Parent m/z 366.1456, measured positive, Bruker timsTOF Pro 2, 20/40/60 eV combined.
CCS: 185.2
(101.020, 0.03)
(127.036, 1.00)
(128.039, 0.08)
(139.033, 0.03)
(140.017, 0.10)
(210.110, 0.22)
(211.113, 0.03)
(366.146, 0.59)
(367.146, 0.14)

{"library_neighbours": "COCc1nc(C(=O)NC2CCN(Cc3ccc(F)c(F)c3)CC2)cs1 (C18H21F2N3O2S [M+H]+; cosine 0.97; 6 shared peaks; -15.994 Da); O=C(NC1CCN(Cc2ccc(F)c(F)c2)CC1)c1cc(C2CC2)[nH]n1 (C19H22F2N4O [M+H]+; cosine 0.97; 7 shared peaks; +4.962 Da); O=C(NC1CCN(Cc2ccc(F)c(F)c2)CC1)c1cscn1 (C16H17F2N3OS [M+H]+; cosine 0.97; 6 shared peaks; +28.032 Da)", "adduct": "[M+H]+", "neutral_mass": "365.1373", "formula": "C18H21F2N3OS", "fragments": "210.110 C12H14F2N+; 140.017 C6H6NOS+; 127.036 C7H5F2+", "smiles": "Cc1nc(C(=O)NC2CCN(Cc3ccc(F)c(F)c3)CC2)c(C)s1"}
